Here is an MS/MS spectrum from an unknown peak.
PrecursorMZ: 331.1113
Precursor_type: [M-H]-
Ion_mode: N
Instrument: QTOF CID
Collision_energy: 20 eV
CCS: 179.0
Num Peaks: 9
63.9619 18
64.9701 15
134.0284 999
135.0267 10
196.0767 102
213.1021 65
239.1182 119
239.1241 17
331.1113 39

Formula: C17H20N2O3S
Smiles: CC(NC(=O)N1CCS(=O)(=O)CC1)c1cccc2ccccc12
